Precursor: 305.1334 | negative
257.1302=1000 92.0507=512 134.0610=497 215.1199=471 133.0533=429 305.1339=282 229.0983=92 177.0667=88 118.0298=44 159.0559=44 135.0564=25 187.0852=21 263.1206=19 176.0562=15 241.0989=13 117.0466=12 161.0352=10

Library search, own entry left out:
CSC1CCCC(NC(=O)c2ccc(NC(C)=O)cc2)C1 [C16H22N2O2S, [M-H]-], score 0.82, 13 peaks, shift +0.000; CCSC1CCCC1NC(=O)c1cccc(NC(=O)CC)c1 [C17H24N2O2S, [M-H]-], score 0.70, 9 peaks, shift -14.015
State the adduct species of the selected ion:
[M-H]-
Elemental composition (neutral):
C16H22N2O2S
Assign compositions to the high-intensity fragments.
257.1302 C15H17N2O2-, 134.0610 C8H8NO-, 92.0507 C6H6N-
Structure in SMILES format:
N(C(=O)c1ccc(NC(C)=O)cc1)C1CCCCC1SC
Instrument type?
Bruker timsTOF Pro 2
Energy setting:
40 eV
Collision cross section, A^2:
183.0
